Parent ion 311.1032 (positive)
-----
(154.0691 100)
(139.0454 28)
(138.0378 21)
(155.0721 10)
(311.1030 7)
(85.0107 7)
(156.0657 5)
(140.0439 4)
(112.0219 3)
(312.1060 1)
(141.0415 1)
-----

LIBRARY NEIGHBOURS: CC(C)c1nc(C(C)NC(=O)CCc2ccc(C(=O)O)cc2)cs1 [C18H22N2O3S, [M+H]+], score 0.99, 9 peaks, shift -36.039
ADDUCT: [M+H]+
NEUTRAL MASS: 310.0951
FORMULA: C15H16F2N2OS
SMILES: CC(C)c1nc(C(C)NC(=O)c2cccc(F)c2F)cs1
INSTRUMENT: Bruker timsTOF Pro 2
COLLISION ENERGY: 20/40/60 eV combined
CCS: 168.3
